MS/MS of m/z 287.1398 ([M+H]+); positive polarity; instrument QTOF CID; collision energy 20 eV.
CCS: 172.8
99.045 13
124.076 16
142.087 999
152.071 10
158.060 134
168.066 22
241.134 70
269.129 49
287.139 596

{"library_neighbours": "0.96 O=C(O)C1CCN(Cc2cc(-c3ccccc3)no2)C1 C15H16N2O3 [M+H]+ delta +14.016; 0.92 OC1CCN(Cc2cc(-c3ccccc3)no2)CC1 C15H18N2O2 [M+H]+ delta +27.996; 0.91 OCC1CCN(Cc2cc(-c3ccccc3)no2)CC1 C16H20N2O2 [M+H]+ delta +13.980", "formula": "C16H18N2O3", "fragments": "269.129 C16H17N2O2+, 241.134 C15H17N2O+, 158.060 C10H8NO+, 142.087 C7H12NO2+", "smiles": "O=C(O)C1CCCN(Cc2cc(-c3ccccc3)no2)C1", "name": "1-[(3-phenyl-1,2-oxazol-5-yl)methyl]piperidine-3-carboxylic acid"}
